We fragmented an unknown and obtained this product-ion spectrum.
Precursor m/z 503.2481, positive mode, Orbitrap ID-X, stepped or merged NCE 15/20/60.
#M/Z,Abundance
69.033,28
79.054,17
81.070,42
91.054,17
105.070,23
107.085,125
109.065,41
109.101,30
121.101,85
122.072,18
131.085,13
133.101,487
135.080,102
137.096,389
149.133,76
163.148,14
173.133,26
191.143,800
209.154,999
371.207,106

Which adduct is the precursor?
[M+H]+
Formula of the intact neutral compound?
C24H38O11
Can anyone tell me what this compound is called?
Eriojaposide A
Propose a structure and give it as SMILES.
CC1=CC(=O)CC(C)(C)C1C=CC(C)OC1OC(COC2OCC(O)C(O)C2O)C(O)C(O)C1O
